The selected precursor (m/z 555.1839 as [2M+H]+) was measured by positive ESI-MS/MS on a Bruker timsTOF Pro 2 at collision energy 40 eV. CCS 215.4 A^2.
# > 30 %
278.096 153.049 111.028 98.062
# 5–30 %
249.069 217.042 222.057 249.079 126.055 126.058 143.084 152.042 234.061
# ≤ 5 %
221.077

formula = C13H15N3O2S
smiles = Cc1ccc(Cc2noc(C3CCC(=O)NC3)n2)s1
